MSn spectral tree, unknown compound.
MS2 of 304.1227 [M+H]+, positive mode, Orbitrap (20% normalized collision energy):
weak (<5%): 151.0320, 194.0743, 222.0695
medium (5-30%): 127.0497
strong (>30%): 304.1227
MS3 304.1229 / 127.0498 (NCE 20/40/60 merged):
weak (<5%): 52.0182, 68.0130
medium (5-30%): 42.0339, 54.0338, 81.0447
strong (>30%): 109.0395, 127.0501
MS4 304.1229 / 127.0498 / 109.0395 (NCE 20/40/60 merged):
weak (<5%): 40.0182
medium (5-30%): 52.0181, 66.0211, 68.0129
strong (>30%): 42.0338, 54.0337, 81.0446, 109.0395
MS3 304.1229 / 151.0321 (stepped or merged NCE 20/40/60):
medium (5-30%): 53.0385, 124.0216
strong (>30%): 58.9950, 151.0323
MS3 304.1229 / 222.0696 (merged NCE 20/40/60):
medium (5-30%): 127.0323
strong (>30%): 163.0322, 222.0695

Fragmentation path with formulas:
C14H18N5OS+, minus C7H11N3O gives C7H7N2S+
C14H18N5OS+, minus C4H6N2 gives C10H12N3OS+
FORMULA	C14H17N5OS
SMILES	Cn1cnc(C(=O)N2CC3CN(c4nccs4)CC3C2)c1
NAME	2-[5-(1-methyl-1H-imidazole-4-carbonyl)-octahydropyrrolo[3,4-c]pyrrol-2-yl]-1,3-thiazole
